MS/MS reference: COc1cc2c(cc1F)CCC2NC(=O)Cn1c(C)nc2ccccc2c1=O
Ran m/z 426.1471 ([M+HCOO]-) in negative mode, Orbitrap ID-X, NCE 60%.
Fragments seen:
44.9977, 55
118.0657, 8
131.0371, 3 (C8H5NO-)
145.0401, 8 (C8H5N2O-)
145.0765, 6 (C9H9N2-)
158.0480, 26
159.0557, 53 (C9H7N2O-)
171.0559, 3 (C10H7N2O-)
173.0713, 100 (C10H9N2O-)
190.0378, 4
199.0505, 19 (C11H7N2O2-)
